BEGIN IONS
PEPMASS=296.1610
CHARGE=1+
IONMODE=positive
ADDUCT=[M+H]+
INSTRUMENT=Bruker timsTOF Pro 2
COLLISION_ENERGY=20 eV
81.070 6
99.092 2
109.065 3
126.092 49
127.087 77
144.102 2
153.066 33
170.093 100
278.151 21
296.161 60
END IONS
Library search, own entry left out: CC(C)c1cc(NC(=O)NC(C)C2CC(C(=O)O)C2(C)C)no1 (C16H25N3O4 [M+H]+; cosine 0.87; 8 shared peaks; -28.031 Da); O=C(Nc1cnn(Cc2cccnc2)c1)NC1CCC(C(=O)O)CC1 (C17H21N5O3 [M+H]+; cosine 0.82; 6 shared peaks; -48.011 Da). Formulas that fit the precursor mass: C14H27ClFNS (+0.2 ppm), C14H21N3O4 (+1.8 ppm), C12H18FN7O (-6.7 ppm), C14H21F4NO (-7.5 ppm), C14H22ClN5 (-9.0 ppm); 19 CHNOPSFCl formulas within 10 ppm. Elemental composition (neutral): C14H21N3O4. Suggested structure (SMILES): CC(C)c1cc(NC(=O)NC2CCC(C(=O)O)CC2)no1. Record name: 4-({[5-(propan-2-yl)-1,2-oxazol-3-yl]carbamoyl}amino)cyclohexane-1-carboxylic acid.
